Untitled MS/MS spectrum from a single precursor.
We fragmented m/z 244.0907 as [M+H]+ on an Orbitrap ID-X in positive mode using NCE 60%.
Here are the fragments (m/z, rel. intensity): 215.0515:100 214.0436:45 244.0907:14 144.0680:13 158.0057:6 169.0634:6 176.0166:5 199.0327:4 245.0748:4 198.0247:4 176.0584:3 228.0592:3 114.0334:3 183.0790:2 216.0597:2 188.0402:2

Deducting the [M+H]+ adduct from the precursor gives 244.0907 - 1.0073 = 243.0834 Da.
My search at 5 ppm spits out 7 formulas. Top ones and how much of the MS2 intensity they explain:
C8H16F2NO3P -0.7 ppm, 79%
C7H12F3N3O3 +1.4 ppm, 83%
C13H13N3S +1.7 ppm, 94%
C12H15ClFNO +3.3 ppm, 80%
Most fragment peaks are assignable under C13H13N3S, so it is kept (+1.7 ppm, RDBE 9).
Product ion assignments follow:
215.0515 C11H9N3S+, loss of C2H5
214.0436 C11H8N3S+, loss of C2H6
199.0327 C11H7N2S+, loss of C2H7N
198.0247 C11H6N2S+, loss of C2H8N
Explained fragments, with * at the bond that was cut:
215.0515 *Cc1nc2c(N)nc3ccccc3c2s1
214.0436 *Cc1nc2c(N)nc3ccccc3c2s1
199.0327 *Cc1nc2c(*)nc3ccccc3c2s1
198.0247 *Cc1nc2c(*)nc3ccccc3c2s1
What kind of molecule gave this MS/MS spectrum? Organoheterocyclic compounds > Quinolines and derivatives > Aminoquinolines and derivatives
The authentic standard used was 2-propylthiazolo[4,5-c]quinolin-4-amine, C13H13N3S, SMILES CCCc1nc2c(N)nc3ccccc3c2s1.
